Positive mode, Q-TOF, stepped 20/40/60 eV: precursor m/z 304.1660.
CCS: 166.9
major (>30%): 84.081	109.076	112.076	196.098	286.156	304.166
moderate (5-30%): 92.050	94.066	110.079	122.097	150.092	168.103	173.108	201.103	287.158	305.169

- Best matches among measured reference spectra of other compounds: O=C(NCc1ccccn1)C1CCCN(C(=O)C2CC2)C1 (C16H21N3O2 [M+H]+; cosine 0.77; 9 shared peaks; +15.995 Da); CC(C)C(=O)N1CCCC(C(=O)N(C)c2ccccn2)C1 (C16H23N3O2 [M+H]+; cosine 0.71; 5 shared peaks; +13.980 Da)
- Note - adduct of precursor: [M+H]+
- Mass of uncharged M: 303.1583
- Which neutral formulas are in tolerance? C16H21N3O3 (+1.4 ppm), C13H25ClF3NO (+3.5 ppm), C12H25F3NO2P (+4.0 ppm), C11H22ClN7O (+4.2 ppm); 20 CHNOPSFCl formulas within 10 ppm
- Molecular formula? C16H21N3O3
- Functional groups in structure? amide; alcohol; pyridine; piperidine
- Annotation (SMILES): Cc1ccnc(NC(=O)C2CCN(C(=O)C3(O)CC3)CC2)c1
